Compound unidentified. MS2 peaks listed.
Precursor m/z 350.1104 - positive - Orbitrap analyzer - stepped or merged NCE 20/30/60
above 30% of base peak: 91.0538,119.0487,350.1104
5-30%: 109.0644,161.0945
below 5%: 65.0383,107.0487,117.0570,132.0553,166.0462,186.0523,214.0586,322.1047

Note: [M+H]+ assumed; M = 350.1104 - 1.0073 = 349.1031 Da.
Formula: C17H14F3N3O2, -2.0 ppm, RDBE 11 (one of 46 candidates at 5 ppm).
The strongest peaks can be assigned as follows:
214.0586 C9H7F3N3+, loss of C8H8O2
132.0553 C7H6N3+, loss of C10H9F3O2
119.0487 C8H7O+, loss of C9H8F3N3O
91.0538 C7H7+, loss of C10H8F3N3O2
Candidate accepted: Cc1cccc(C(=O)N2N=C(c3ccncc3)CC2(O)C(F)(F)F)c1, C17H14F3N3O2.
